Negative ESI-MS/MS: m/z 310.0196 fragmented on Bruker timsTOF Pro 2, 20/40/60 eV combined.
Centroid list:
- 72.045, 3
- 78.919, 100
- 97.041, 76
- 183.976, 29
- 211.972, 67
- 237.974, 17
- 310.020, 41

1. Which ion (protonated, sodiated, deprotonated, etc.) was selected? [M-H]-
2. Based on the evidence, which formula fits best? C12H14BrN3O2
3. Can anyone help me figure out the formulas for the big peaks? 211.972 C8H7BrNO-, 183.976 C7H7BrN-, 97.041 C4H5N2O-, 78.919 Br-
4. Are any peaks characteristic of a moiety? 78.919 = bromide
5. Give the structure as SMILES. c1cc(Br)cc(NCc2nnc(CC)o2)c1CO
